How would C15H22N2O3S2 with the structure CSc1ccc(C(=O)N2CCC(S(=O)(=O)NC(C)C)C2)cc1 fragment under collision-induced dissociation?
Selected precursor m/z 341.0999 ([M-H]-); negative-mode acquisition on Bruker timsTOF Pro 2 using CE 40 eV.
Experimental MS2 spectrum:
# m/z, 相対強度, 帰属
162.0591, 3, C6H12NO2S-
122.0280, 100, C3H8NO2S-
121.0222, 3, 
105.9966, 4, C2H4NO2S-
64.9703, 13, HO2S-
63.9621, 9, O2S-
Collision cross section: 183.8
